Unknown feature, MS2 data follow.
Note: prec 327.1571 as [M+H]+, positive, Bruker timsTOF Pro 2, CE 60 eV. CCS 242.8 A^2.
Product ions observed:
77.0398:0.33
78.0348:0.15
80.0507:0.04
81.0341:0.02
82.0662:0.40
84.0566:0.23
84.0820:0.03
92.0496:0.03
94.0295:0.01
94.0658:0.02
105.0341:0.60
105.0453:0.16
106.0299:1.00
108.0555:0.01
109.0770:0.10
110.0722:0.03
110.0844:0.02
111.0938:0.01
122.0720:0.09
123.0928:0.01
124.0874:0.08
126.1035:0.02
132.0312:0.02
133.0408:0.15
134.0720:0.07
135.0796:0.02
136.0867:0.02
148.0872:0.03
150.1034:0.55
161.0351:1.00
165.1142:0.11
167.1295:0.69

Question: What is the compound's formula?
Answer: C16H18N6O2
Question: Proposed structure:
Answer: o1cccc1-c1cc(C(=O)N2CCC(c3nncn3C)CC2)n[nH]1
